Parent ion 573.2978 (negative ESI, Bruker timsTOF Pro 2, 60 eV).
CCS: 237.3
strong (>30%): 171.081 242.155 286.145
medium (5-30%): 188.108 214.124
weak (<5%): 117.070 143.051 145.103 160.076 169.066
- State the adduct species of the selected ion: [2M-H]-
- Calculate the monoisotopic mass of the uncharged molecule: 287.1521
- Neutral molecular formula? C17H21NO3
- Structure, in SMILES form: O=C(O)C1CCN(C(=O)C2(Cc3ccccc3)CCC2)C1
- Known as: 1-(1-benzylcyclobutanecarbonyl)pyrrolidine-3-carboxylic acid
